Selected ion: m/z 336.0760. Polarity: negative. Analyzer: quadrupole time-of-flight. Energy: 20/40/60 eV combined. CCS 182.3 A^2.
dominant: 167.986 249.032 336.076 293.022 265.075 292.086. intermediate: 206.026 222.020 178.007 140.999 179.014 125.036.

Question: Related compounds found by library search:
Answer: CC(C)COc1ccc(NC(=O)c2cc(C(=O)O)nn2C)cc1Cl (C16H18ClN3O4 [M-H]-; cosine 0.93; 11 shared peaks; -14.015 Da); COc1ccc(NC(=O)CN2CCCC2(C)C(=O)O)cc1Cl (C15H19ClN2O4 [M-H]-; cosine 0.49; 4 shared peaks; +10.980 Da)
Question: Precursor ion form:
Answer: [M-H]-
Question: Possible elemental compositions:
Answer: C15H16ClN3O4 (+1.0 ppm), C16H17ClFN3S (+5.0 ppm), C7H21Cl2N7O2S (-6.4 ppm), C14H11N9S (-7.5 ppm); 84 CHNOPSFCl formulas within 10 ppm
Question: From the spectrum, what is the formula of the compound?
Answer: C15H16ClN3O4
Question: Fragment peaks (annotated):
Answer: 293.022 C12H8ClN3O4-; 292.086 C14H15ClN3O2-; 178.007 C9H5ClNO-; 167.986 C7H3ClNO2-; 125.036 C5H5N2O2-
Question: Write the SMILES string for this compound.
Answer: CCCOc1ccc(NC(=O)c2cc(C(=O)O)nn2C)cc1Cl
